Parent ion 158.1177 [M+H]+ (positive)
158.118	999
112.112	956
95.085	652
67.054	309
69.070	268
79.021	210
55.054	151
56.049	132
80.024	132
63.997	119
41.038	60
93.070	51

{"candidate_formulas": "C8H15NO2 (+0.9 ppm)", "formula": "C8H15NO2", "neutral_losses": "CH2O2 (formic acid (or H2O + CO)) to 112.112", "rdbe": "2", "smiles": "C1(C(=O)O)CCC(C)C(C)N1", "name": "5,6-Dimethylpiperidine-2-carboxylic acid", "instrument": "Orbitrap ID-X", "collision_energy": "stepped or merged NCE 20/30/45/60"}
